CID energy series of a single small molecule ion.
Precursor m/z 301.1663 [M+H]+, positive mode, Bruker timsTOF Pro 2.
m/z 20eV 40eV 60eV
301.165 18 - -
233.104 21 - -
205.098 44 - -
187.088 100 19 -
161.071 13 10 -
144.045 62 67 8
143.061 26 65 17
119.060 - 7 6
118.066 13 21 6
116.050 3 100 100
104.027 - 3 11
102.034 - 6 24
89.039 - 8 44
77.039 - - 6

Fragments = 233.104 C11H13N4O2+, 144.045 C9H6NO+, 118.066 C8H8N+, 116.050 C8H6N+, 102.034 C7H4N+, 89.039 C7H5+
Formula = C16H20N4O2
Smiles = O=C(NCCOC1CCCC1)c1ccccc1-n1ccnn1
